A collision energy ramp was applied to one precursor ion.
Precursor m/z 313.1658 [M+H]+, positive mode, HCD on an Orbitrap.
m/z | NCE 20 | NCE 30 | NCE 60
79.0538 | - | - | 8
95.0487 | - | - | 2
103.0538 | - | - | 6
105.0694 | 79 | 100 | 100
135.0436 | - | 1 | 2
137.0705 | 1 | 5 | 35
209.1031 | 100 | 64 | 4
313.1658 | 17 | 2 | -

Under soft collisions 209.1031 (C9H13N4O2+) leads; under hard collisions 105.0694 (C8H9+) leads.
Which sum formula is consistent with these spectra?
C17H20N4O2
Structure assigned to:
6-morpholino-N-(1-phenylethyl)pyrimidine-4-carboxamide
Suggested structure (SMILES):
CC(NC(=O)c1cc(N2CCOCC2)ncn1)c1ccccc1
